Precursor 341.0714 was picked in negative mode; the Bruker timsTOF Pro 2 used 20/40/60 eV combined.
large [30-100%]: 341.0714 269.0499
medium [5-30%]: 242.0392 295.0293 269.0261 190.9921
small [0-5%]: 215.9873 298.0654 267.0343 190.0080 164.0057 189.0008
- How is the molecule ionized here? [M-H]-
- Assigned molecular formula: C16H14N4O3S
- Identify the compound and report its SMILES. CCOC(=O)Nc1nc2ccc(NC(=O)c3cccnc3)cc2s1
- Assigned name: ethyl N-[6-(pyridine-3-amido)-1,3-benzothiazol-2-yl]carbamate
